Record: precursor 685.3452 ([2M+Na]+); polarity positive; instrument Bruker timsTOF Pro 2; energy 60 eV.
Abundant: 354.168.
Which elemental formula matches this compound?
C19H25NO4
